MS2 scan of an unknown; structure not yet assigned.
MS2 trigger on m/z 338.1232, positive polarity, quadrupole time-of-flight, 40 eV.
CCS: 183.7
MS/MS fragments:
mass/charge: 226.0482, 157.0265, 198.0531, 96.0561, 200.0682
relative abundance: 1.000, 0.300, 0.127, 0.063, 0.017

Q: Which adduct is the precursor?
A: [M+H]+
Q: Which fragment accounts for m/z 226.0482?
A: C11H7F3NO+
Q: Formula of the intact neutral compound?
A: C15H14F3N5O
Q: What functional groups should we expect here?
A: amide; benzene ring; indole; trifluoromethyl
Q: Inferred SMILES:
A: Cc1nc(CNC(=O)c2cc3cc(C(F)(F)F)ccc3n2C)n[nH]1
Q: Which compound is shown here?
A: 1-methyl-N-[(5-methyl-1H-1,2,4-triazol-3-yl)methyl]-5-(trifluoromethyl)-1H-indole-2-carboxamide
